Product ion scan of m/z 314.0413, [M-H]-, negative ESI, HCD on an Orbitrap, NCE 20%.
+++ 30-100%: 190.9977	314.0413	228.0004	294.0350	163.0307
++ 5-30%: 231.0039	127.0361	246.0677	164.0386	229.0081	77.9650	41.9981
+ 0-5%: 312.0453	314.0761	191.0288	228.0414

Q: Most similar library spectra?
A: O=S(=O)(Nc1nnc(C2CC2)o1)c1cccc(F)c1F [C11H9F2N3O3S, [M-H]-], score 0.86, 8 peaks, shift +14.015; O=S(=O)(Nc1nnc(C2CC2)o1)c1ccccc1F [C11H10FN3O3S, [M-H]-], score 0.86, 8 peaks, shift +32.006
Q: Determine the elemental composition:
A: C12H11F2N3O3S
Q: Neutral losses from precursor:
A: FH (hydrogen fluoride) to 294.0350
Q: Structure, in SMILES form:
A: Cc1cc(F)c(S(=O)(=O)Nc2nnc(C3CC3)o2)cc1F
